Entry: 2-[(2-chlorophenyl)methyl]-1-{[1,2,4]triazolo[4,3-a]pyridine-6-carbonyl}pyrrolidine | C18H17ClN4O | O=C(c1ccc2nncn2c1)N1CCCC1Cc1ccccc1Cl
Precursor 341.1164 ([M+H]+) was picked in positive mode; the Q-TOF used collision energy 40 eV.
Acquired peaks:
70.065 ... 219 = C4H8N+; 93.045 ... 28; 96.056 ... 130
118.041 ... 36 = C6H4N3+; 119.048 ... 976; 120.056 ... 338 = C6H6N3+
133.064 ... 56; 146.035 ... 24 = C7H4N3O+; 148.051 ... 999 = C7H6N3O+
151.031 ... 58 = C9H8Cl+; 160.076 ... 61 = C10H10NO+; 175.061 ... 25 = C8H7N4O+
188.106 ... 47 = C12H14NO+; 194.074 ... 182 = C11H13ClN+; 341.116 ... 377 = C18H18ClN4O+
CCS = 172.7
